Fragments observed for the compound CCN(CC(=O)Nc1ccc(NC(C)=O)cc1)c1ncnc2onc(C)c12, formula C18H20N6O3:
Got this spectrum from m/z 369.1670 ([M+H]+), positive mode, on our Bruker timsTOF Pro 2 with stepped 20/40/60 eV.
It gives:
>30%: 163.0621, 219.0895
5-30%: 93.0471, 149.0729, 219.1052
<5%: 144.0277, 196.0320, 246.0807, 280.0410, 314.0779
Collision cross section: 172.1
